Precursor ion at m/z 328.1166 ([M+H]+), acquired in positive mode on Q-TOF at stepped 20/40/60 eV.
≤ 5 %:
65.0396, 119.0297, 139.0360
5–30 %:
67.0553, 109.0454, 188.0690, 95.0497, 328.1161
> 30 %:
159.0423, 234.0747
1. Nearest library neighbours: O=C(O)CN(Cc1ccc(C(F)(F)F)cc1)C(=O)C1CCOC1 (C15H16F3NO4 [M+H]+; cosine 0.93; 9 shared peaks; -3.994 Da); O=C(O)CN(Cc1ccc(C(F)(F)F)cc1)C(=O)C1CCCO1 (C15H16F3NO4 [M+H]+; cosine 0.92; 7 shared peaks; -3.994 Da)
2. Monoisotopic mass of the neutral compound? 327.1082
3. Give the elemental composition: C16H16F3NO3
4. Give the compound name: 2-[1-(cyclopent-3-en-1-yl)-N-{[4-(trifluoromethyl)phenyl]methyl}formamido]acetic acid
5. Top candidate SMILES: O=C(O)CN(Cc1ccc(C(F)(F)F)cc1)C(=O)C1CC=CC1
